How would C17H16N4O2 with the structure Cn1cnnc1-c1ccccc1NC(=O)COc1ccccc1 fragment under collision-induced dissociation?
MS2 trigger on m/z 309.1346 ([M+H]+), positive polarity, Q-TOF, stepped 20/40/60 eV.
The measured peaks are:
77.039;0.40 = C6H5+|79.054;0.09 = C6H7+|91.054;0.04 = C7H7+|107.049;0.12 = C7H7O+|117.058;0.09 = C8H7N+|118.063;0.10 = C8H8N+|132.069;0.06|160.084;0.05|173.084;0.07 = C9H9N4+|175.098;0.20 = C9H11N4+|187.099;1.00 = C10H11N4+|198.090;0.07 = C13H12NO+|281.140;0.17 = C16H17N4O+|309.135;0.49 = C17H17N4O2+
Collision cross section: 169.5
